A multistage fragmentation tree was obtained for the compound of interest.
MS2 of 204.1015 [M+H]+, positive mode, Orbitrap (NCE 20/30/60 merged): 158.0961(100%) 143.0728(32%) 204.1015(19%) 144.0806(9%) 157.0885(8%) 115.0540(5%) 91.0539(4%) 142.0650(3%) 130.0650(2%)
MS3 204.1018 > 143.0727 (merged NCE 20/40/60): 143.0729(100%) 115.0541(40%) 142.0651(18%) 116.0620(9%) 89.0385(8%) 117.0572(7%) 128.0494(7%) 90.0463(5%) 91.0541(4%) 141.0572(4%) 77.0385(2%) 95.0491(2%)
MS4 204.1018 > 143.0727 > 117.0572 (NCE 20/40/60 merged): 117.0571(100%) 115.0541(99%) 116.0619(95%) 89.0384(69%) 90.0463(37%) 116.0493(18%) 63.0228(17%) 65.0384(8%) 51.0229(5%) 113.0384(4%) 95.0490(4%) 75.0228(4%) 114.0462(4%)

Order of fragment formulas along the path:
C12H14NO2+ -(C2H5O2)-> C10H9N+ -(C2H2)-> C8H7N+
Q: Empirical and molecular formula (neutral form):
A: C12H13NO2
Q: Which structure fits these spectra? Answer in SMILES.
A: Cc1ccc2[nH]c(C)c(CC(=O)O)c2c1
